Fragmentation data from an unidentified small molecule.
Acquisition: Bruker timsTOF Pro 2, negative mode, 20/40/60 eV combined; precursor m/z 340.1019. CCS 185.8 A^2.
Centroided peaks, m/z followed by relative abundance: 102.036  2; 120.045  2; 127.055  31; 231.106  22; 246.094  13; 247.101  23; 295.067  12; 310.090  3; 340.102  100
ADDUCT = [M-H]-
FORMULA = C19H19NO3S
GROUPS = alcohol, aniline nitrogen, benzene ring
SMILES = O=S(=O)(CCO)c1ccc(NCc2cccc3ccccc23)cc1
